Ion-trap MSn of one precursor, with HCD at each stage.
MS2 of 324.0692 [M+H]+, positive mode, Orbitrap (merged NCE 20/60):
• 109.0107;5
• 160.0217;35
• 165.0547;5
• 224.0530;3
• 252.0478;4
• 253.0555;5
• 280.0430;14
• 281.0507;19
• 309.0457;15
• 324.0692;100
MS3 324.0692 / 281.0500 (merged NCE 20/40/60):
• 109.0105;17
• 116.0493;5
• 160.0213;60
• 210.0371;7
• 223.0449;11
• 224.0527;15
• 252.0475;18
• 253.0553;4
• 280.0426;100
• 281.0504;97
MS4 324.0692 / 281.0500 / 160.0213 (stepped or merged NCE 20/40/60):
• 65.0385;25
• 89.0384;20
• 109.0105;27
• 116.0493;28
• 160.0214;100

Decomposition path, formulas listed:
C18H14NO3S+, minus C2H3O gives C16H11NO2S+
1. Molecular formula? C18H13NO3S
2. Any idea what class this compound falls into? Benzopyrans / 1-benzopyrans
3. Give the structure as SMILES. CCc1cc2c(=O)c(-c3nc4ccccc4s3)coc2cc1O
